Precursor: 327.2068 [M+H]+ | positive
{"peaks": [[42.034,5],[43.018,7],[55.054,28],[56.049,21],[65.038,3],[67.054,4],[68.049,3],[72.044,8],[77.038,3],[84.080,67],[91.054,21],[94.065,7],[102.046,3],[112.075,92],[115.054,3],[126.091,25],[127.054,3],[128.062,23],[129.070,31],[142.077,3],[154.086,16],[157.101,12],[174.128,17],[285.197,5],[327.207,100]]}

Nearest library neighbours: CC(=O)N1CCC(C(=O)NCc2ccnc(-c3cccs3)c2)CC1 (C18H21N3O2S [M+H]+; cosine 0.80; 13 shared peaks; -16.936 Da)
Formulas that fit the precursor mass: C20H26N2O2 (+0.3 ppm), C13H26N8S (-1.8 ppm), C15H26F4N2O (+4.3 ppm); 13 CHNOPSFCl formulas within 5 ppm
Identify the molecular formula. C20H26N2O2
Hallmark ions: 91.054 = benzyl/tropylium, 84.080 = tetrahydropyridinium (piperidine type)
Groups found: amide, benzene ring, piperidine
Inferred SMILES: CC(=O)N1CCC(C(=O)N2CC3(CC(c4ccccc4)C3)C2)CC1
Which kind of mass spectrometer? Orbitrap ID-X, MSn scans merged into one pseudo-MS2
Energy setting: NCE 20/30/40/60 merged
